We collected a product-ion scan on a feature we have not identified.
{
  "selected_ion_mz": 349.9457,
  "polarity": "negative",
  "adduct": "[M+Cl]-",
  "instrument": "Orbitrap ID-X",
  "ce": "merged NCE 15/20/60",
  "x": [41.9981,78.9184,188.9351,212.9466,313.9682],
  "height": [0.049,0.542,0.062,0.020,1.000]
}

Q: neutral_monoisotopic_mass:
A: 314.9767
Q: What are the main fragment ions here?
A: 313.9682 C9H6BrFN5O2-; 78.9184 Br-; 41.9981 CNO-
Q: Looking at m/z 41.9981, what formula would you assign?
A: CNO-
Q: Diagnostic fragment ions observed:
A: 78.9184 = bromide
Q: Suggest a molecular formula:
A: C9H7BrFN5O2
Q: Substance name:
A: IDO-IN-1
Q: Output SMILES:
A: Nc1nonc1C(=Nc1ccc(F)c(Br)c1)NO
